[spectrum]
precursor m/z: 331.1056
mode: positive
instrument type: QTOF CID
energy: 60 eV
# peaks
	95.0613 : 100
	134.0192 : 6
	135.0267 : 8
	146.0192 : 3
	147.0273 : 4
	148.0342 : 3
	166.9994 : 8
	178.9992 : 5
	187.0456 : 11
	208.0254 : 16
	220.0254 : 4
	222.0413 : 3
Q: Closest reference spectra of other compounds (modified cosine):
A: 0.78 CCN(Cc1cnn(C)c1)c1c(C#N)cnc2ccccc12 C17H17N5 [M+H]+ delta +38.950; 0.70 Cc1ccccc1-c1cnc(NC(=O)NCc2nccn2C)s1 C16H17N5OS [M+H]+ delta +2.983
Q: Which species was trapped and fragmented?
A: [M+H]+
Q: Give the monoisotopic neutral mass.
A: 330.0973
Q: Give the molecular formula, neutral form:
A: C16H18N4S2
Q: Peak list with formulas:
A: 208.0254 C10H10NS2+; 135.0267 C8H7S+; 95.0613 C5H7N2+
Q: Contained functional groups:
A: tertiary amine; thiophene; imidazole; thiazole
Q: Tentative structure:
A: Cc1nc(-c2cc3c(s2)CCN(Cc2nccn2C)C3)cs1
